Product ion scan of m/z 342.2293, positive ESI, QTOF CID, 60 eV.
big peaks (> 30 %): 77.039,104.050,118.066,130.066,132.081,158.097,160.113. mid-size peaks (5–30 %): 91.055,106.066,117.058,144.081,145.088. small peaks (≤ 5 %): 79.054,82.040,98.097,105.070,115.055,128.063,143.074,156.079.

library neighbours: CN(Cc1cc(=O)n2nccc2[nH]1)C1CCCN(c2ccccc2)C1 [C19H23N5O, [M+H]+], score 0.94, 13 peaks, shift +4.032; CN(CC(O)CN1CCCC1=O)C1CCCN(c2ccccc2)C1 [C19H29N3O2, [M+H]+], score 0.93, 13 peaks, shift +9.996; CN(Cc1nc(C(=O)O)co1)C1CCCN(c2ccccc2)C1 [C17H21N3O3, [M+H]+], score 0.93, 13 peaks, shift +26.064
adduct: [M+H]+
formula: C19H27N5O
fragments: 160.113 C11H14N+, 158.097 C11H12N+, 132.081 C9H10N+, 130.066 C9H8N+, 118.066 C8H8N+, 106.066 C7H8N+, 104.050 C7H6N+, 77.039 C6H5+
diagnostic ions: 77.039 = phenyl
smiles: c1(N2CCCC(N(C)C(=O)Nc3cnn(C(C)C)c3)C2)ccccc1
